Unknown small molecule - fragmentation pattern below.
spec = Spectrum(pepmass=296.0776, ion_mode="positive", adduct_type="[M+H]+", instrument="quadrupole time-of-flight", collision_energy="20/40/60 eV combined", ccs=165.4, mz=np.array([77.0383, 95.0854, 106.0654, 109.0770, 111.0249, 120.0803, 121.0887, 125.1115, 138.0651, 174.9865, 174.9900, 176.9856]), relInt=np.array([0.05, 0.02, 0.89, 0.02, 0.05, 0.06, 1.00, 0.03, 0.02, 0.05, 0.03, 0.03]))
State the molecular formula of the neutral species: C14H17NO2S2. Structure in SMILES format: CCc1ccccc1NS(=O)(=O)c1cc(C)sc1C. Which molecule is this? N-(2-ethylphenyl)-2,5-dimethylthiophene-3-sulfonamide.
